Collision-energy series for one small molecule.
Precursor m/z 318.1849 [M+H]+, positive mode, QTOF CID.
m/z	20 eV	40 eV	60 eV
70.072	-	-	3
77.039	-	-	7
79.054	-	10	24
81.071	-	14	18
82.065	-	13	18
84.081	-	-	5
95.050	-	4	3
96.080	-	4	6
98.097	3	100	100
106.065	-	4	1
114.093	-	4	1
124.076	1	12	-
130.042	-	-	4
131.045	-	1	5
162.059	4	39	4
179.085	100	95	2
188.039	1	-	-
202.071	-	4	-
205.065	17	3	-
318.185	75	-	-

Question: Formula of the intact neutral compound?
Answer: C14H27N3O3S
Question: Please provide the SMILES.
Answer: CC1CCC(CNC(=O)N2CCC(CS(N)(=O)=O)CC2)C1
Question: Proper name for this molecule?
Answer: N-[(3-methylcyclopentyl)methyl]-4-(sulfamoylmethyl)piperidine-1-carboxamide
